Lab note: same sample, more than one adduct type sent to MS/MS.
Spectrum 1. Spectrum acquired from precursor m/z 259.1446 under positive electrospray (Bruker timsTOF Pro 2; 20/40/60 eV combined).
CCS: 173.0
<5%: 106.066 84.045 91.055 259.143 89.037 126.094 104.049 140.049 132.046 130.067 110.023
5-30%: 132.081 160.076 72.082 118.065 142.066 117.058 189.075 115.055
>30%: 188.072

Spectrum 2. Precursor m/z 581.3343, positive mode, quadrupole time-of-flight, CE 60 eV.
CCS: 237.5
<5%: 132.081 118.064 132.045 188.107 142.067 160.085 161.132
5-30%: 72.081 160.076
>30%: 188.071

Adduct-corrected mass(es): 290.1635 from 259.1446 as [M+H-CH3OH]+, 290.1635 from 581.3343 as [2M+H]+.
FORMULA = C16H22N2O3
FRAGMENTS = from the [2M+H]+ precursor, 188.071 C11H10NO2+; 160.076 C10H10NO+; 132.081 C9H10N+; 118.064 C8H8N+; 72.081 C4H10N+
NAME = N-[2-(methoxymethyl)phenyl]-5-oxo-1-(propan-2-yl)pyrrolidine-3-carboxamide
SMILES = COCc1ccccc1NC(=O)C1CC(=O)N(C(C)C)C1
